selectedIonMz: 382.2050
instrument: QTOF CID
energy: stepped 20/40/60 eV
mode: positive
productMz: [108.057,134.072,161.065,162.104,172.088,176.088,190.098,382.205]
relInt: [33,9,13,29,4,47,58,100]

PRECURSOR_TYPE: [M+H]+
Monoisotopic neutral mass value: 381.1965
Formulas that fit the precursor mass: C19H29FN3O2P (-1.1 ppm), C12H27N7O7 (+1.4 ppm), C21H24FN5O (+3.2 ppm), C19H34Cl2FNO (-6.4 ppm); 50 CHNOPSFCl formulas within 10 ppm
Formula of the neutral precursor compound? C21H24FN5O
Formula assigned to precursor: C21H25FN5O+
What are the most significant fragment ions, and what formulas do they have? 190.098 C10H12N3O+; 176.088 C11H11FN+; 161.065 C10H8FN+
Annotation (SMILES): Cn1cc(CCNC(=O)C2CCN(c3cnccn3)CC2)c2ccc(F)cc21
